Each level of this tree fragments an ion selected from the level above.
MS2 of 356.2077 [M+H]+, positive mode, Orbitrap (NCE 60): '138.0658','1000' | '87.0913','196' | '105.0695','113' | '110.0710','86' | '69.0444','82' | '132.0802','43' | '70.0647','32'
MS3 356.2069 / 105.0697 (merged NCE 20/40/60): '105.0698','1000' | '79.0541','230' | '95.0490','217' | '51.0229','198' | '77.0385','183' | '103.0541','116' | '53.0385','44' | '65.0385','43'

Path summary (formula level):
C19H26N5O2+, minus C11H17N5O2 gives C8H9+
Formula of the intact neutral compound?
C19H25N5O2
Proposed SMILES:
Cc1ccc(CC(=O)N2CCN(C(=O)Nc3cc(C)nn3C)CC2)cc1
